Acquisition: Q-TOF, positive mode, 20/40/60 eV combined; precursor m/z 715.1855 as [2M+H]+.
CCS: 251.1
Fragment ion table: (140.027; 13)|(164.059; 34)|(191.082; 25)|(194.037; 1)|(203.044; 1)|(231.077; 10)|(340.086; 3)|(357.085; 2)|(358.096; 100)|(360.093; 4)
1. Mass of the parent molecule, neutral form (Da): 357.0880
2. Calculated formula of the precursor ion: C36H33Cl2N6O6+
3. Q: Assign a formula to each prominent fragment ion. 358.096 C18H17ClN3O3+, 191.082 C10H11N2O2+, 140.027 C7H7ClN+
4. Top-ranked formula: C18H16ClN3O3
5. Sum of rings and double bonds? 12
6. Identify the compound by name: 7-{[1-(3-chlorophenyl)-2-oxopyrrolidin-3-yl]amino}-3,4-dihydro-2H-1,4-benzoxazin-3-one
7. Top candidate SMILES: O=C1COc2cc(NC3CCN(c4cccc(Cl)c4)C3=O)ccc2N1
